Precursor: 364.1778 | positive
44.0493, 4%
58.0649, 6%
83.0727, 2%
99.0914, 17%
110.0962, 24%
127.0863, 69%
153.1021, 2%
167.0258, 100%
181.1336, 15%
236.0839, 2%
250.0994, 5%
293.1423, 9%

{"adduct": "[M+H]+", "formula": "C19H26ClN3O2", "smiles": "Cc1cc(Cl)c(C(=O)NC2CCN(C3CCN(C)C3=O)CC2)cc1C", "instrument": "Orbitrap ID-X", "collision_energy": "NCE 45%"}
